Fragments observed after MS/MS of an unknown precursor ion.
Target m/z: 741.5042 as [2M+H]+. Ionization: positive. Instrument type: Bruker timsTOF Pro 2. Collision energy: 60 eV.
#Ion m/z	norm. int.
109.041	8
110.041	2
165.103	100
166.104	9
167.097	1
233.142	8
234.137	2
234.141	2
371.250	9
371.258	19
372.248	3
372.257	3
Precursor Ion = C40H61N12O2+
Fragments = 371.258 C20H31N6O+; 165.103 C9H13N2O+; 109.041 C5H5N2O+
Formula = C20H30N6O
Rdbe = 9
Groups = amide; aniline nitrogen; piperidine; pyrazole
Smiles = C1(N(C)c2ccc(C)nn2)CCN(C(=O)c2cnn(C(C)CC)c2C)CC1
